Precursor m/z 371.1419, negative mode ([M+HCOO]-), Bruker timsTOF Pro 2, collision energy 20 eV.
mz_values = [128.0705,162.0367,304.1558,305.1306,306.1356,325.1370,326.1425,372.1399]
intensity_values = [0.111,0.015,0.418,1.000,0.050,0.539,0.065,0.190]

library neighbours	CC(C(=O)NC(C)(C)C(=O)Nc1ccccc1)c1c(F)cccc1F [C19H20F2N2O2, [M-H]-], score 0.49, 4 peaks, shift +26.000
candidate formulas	C20H23O2P (+0.4 ppm), C16H20F2N2O3 (-1.5 ppm), C19H22N2OS (-4.9 ppm); 43 CHNOPSFCl formulas within 10 ppm
formula	C16H20F2N2O3
fragments	325.1370 C16H19F2N2O3-; 305.1306 C16H18FN2O3-; 128.0705 C6H10NO2-
groups	amide; methoxy; carbamate; benzene ring; piperidine; aryl fluoride
smiles	C1CC(NC(=O)CCc2cccc(F)c2F)CCN1C(=O)OC
